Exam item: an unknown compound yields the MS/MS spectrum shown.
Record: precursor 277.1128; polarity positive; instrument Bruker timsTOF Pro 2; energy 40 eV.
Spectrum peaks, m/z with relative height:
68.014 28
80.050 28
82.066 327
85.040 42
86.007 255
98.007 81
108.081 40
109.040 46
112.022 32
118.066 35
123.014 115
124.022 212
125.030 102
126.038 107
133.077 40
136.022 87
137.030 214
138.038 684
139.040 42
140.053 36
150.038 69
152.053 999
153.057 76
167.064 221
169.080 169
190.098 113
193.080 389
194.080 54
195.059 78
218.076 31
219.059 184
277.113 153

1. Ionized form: [M+H]+
2. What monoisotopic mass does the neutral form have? 276.1045
3. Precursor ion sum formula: C13H17N4OS+
4. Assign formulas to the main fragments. 152.053 C8H10NS+; 138.038 C7H8NS+; 82.066 C5H8N+
5. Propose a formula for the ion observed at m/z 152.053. C8H10NS+
6. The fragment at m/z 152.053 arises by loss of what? C5H7N3O
7. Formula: C13H16N4OS
8. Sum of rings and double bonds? 8
9. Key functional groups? phenol, aniline nitrogen, piperidine, thiazole, pyrimidine
10. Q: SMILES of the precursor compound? C1CN(c2cc(O)nc(C)n2)CCC1c1nccs1
11. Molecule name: 2-methyl-6-[4-(1,3-thiazol-2-yl)piperidin-1-yl]pyrimidin-4-ol
